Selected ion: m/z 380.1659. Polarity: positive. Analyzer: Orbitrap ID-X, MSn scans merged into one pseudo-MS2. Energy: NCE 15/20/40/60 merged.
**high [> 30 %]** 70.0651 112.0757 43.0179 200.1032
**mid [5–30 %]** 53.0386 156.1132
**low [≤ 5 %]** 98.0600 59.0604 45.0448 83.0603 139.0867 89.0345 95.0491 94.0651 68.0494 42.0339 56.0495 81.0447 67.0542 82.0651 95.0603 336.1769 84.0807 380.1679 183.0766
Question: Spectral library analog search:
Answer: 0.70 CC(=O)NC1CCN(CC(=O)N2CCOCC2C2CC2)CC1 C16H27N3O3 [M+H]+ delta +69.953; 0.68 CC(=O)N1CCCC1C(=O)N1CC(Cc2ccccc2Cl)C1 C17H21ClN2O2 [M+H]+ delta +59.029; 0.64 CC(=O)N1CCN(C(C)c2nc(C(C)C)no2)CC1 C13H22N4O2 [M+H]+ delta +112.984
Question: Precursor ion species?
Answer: [M+H]+
Question: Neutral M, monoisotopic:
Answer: 379.1591
Question: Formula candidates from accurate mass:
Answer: C14H25N3O9 (-1.2 ppm), C19H21N7S (+1.9 ppm), C10H25Cl2F2N9 (+2.2 ppm), C12H25ClF3N5O3 (-3.1 ppm); 42 CHNOPSFCl formulas within 5 ppm
Question: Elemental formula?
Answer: C14H25N3O9
Question: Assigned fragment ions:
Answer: 112.0757 C6H10NO+, 70.0651 C4H8N+, 43.0179 C2H3O+
Question: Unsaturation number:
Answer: 4
Question: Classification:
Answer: Carbohydrates and carbohydrate conjugates
Question: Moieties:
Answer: carboxylic acid, alcohol, primary amine
Question: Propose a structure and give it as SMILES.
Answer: CC1OC(OC2C(O)C(O)C(O)C(O)C2O)C(N)CC1N=C(N)C(=O)O
Question: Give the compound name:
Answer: Kasuminl
